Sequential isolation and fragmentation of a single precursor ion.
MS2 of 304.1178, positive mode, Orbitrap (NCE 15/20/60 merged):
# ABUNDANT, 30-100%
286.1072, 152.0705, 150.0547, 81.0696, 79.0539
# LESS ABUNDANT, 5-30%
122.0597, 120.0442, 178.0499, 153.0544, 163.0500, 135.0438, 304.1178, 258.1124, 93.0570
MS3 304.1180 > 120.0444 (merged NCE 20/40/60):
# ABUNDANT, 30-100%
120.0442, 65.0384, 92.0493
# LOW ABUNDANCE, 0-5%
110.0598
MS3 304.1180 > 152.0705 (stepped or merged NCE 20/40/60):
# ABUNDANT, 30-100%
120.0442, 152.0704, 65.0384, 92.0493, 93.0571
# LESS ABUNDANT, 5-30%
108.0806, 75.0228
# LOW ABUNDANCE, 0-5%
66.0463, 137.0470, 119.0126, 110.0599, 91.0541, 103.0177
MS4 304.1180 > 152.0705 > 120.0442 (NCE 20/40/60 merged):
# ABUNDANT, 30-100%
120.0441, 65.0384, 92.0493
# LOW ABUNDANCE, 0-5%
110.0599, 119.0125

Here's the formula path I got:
C16H18NO5+ -(C9H12O4)-> C7H6NO+
C16H18NO5+ -(C8H8O3)-> C8H10NO2+ -(CH4O)-> C7H6NO+
Ion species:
[M+H]+
Which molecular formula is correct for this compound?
C16H17NO5
Which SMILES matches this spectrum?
COC(=O)c1ccc(NC(=O)C2CC=CCC2C(=O)O)cc1
Which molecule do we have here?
6-{[4-(methoxycarbonyl)anilino]carbonyl}-3-cyclohexene-1-carboxylic acid
